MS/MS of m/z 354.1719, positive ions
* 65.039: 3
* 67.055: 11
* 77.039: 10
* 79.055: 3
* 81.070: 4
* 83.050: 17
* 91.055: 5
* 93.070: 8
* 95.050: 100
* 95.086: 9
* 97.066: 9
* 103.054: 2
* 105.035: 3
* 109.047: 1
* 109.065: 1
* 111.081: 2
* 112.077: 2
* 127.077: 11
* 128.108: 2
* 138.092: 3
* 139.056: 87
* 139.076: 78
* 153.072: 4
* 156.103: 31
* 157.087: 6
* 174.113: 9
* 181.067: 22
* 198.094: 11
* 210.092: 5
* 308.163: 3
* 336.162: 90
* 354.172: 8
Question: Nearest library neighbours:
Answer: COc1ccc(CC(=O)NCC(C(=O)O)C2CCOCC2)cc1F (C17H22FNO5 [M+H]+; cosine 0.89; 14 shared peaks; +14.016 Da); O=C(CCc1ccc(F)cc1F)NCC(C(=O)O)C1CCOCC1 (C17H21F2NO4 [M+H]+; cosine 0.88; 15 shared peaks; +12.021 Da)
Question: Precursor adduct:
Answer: [M+H]+
Question: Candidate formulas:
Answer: C18H24FNO5 (+2.2 ppm), C13H25ClFN5O3 (+4.6 ppm), C9H23F4N7OS (+7.2 ppm); 47 CHNOPSFCl formulas within 10 ppm
Question: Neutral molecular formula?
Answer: C18H24FNO5
Question: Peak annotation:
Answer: 336.162 C18H23FNO4+; 198.094 C10H13FNO2+; 181.067 C10H10FO2+; 156.103 C8H14NO2+; 139.056 C8H8FO+; 127.077 C7H11O2+; 83.050 C5H7O+; 67.055 C5H7+
Question: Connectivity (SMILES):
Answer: C1CC(C(CNC(=O)CCc2ccc(OC)c(F)c2)C(=O)O)CCO1
Question: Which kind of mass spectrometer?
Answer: Bruker timsTOF Pro 2
Question: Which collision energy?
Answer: stepped 20/40/60 eV
Question: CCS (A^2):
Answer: 176.0
